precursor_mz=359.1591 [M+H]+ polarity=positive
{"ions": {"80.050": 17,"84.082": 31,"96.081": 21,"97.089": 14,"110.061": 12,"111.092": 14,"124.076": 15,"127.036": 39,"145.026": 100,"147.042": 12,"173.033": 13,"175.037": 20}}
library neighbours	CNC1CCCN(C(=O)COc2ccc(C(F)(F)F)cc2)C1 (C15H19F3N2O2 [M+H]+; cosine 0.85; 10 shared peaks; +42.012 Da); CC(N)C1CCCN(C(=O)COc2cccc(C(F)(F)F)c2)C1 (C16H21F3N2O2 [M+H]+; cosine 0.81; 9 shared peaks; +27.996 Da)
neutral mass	358.1504
candidate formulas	C17H21F3N2O3 (+3.9 ppm), C19H28ClFOS (-4.2 ppm), C11H22F3N6O2P (+6.8 ppm), C14H28ClFN2O3S (+7.0 ppm), C18H27ClO5 (-8.0 ppm); 74 CHNOPSFCl formulas within 10 ppm
formula	C17H21F3N2O3
fragments	145.026 C7H4F3+, 127.036 C7H5F2+, 84.082 C5H10N+
groups	amide, alcohol, tertiary amine, benzene ring, pyrrolidine, trifluoromethyl
smiles	O=C(COc1cccc(C(F)(F)F)c1)N1CC(O)C(N2CCCC2)C1
name	1-{4'-hydroxy-[1,3'-bipyrrolidin]-1'-yl}-2-[3-(trifluoromethyl)phenoxy]ethan-1-one
instrument	Bruker timsTOF Pro 2
collision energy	60 eV
ccs	170.8
